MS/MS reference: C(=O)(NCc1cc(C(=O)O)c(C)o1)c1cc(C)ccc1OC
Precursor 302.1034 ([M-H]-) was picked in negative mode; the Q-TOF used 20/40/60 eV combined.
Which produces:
164.071[3] C9H10NO2-
182.061[4]
196.077[5] C13H10NO-
198.092[15] C13H12NO-
210.056[4] C13H8NO2-
211.064[34] C13H9NO2-
226.088[100] C14H12NO2-
258.114[6] C15H16NO3-
302.104[15] C16H16NO5-
